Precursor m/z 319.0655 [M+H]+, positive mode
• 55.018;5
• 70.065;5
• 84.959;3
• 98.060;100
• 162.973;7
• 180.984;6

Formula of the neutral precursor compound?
C13H13ClF2N2O3
Peak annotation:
98.060 C5H8NO+; 70.065 C4H8N+; 55.018 C3H3O+
Compound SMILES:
O=C1CCCC(C(=O)Nc2ccc(Cl)cc2OC(F)F)N1
Which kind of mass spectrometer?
Orbitrap ID-X
Which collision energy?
NCE 30%
